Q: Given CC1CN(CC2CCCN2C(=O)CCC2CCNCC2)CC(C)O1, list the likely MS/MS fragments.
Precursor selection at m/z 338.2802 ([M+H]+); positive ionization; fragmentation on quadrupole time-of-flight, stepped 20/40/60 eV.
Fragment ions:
80.050 4 C5H6N+
84.081 16 C5H10N+
93.070 3 C7H9+
96.081 3 C6H10N+
98.097 4 C6H12N+
105.070 4 C8H9+
122.097 84 C8H12N+
124.113 7 C8H14N+
140.108 5 C8H14NO+
199.181 4 C11H23N2O+
223.181 23 C13H23N2O+
338.281 100 C19H36N3O2+
Ion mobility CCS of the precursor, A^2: 186.9
